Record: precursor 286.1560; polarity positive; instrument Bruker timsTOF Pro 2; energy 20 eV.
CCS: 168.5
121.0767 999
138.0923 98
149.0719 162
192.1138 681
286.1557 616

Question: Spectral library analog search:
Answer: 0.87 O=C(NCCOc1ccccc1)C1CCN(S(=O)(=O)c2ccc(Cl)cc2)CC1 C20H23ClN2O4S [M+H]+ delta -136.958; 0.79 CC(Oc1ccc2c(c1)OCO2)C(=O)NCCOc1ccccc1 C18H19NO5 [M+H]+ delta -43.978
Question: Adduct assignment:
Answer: [M+H]+
Question: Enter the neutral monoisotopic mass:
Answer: 285.1477
Question: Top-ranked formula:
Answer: C16H19N3O2
Question: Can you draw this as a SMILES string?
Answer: O=C(NCCOc1ccccc1)C1CCCc2[nH]ncc21
Question: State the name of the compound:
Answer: N-(2-phenoxyethyl)-4,5,6,7-tetrahydro-1H-indazole-4-carboxamide
